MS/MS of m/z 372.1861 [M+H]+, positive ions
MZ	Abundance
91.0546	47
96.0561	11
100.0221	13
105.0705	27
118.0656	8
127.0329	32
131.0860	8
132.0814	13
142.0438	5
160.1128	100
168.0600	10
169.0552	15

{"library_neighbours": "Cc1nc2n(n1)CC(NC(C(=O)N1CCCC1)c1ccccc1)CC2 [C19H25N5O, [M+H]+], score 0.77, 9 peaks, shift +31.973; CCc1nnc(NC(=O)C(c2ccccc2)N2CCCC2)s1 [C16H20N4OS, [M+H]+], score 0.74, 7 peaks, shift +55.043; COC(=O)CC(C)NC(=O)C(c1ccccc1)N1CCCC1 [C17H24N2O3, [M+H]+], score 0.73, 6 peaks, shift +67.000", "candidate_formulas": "C13H24F3N5O4 (+2.1 ppm), C19H25N5OS (+2.3 ppm), C18H29NO5S (+5.9 ppm); 56 CHNOPSFCl formulas within 10 ppm", "formula": "C19H25N5OS", "fragments": "169.0552 C6H9N4S+, 168.0600 C7H10N3S+, 160.1128 C11H14N+, 132.0814 C9H10N+, 131.0860 C10H11+, 127.0329 C5H7N2S+, 118.0656 C8H8N+, 91.0546 C7H7+", "diagnostic_ions": "91.0546 = benzyl/tropylium", "smiles": "Cc1nsc(N2CCN(C(C(=O)N3CCCC3)c3ccccc3)CC2)n1", "instrument": "Bruker timsTOF Pro 2", "collision_energy": "60 eV", "ccs": "194.0"}
